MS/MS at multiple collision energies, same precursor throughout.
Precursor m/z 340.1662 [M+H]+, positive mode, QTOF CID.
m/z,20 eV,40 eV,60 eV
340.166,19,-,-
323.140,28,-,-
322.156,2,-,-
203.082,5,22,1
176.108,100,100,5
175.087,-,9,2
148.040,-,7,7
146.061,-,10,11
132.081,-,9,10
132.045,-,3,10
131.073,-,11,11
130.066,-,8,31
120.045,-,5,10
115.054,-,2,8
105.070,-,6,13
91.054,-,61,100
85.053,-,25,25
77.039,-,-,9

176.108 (C11H14NO+) is most intense at low collision energy but is overtaken by 91.054 (C7H7+) at high collision energy.
Assigned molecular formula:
C19H21N3O3
Suggested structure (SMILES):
NC(=O)c1ccccc1NC(=O)CN1CCOCC1c1ccccc1
